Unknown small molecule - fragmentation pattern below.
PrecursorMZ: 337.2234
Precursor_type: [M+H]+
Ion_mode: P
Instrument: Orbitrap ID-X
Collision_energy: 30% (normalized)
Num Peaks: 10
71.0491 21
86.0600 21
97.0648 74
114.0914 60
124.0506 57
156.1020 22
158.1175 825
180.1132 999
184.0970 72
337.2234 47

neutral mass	336.2161
precursor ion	C17H29N4O3+
formula	C17H28N4O3
groups	urea; morpholine; pyrazole
smiles	Cc1c(NC(=O)N2CCOCC2C2CCCO2)cnn1CCCC
